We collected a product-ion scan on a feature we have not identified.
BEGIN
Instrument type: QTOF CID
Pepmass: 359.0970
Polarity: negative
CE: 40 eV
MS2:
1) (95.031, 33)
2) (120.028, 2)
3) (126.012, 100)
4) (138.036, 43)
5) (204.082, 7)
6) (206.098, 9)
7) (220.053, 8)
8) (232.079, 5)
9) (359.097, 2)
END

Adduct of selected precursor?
[M-H]-
Neutral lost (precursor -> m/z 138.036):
C12H12ClNO
Q: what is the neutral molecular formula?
C19H18ClFN2O2
Rings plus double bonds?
11
Structural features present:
amide, benzene ring, piperidine, aryl fluoride, aryl chloride
Canonical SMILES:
O=C(Nc1ccc(Cl)cc1)C1CCN(C(=O)c2ccc(F)cc2)CC1
